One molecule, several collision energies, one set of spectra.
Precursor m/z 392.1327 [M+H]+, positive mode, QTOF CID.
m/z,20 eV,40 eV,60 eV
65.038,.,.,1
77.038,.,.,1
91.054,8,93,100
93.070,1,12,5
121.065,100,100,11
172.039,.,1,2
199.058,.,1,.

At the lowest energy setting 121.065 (C8H9O+) is the base peak; at the highest, 91.054 (C7H7+) is.
{"fragments": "121.065 C8H9O+; 93.070 C7H9+; 91.054 C7H7+", "formula": "C18H16F3N5O2", "smiles": "COc1ccccc1CNC(=O)Cn1nnc(-c2cccc(C(F)(F)F)c2)n1"}
